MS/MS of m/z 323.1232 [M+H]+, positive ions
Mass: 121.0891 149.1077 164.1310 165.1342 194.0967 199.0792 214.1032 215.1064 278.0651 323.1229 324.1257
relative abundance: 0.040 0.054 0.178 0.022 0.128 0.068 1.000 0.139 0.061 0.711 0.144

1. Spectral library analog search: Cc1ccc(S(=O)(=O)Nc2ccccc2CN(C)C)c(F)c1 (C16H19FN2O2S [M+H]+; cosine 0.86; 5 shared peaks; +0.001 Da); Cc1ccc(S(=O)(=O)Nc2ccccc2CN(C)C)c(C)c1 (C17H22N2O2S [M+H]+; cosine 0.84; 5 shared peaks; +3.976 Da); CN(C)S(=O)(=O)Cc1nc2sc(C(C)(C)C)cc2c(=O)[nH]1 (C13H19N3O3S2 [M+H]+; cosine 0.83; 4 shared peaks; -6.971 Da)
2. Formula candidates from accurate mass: C17H23O2PS (+0.9 ppm), C16H19FN2O2S (+2.5 ppm), C11H20ClFN6S (+5.1 ppm); 60 CHNOPSFCl formulas within 10 ppm
3. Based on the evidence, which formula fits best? C16H19FN2O2S
4. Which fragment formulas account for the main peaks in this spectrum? 278.0651 C14H13FNO2S+, 164.1310 C10H16N2+, 149.1077 C9H13N2+, 121.0891 C8H11N+
5. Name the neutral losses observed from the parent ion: C2H7N (dimethylamine or ethylamine) to 278.0651
6. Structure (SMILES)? Cc1ccc(NS(=O)(=O)c2ccccc2F)c(CN(C)C)c1
7. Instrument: Bruker timsTOF Pro 2
8. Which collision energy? 20 eV
9. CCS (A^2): 167.5
